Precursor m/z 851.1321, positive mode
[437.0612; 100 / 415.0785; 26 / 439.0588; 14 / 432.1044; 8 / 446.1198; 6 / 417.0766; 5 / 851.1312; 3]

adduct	[2M+Na]+
formula	C20H18N2O4S2
rdbe	13
instrument	Bruker timsTOF Pro 2
collision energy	20 eV
ccs	268.1
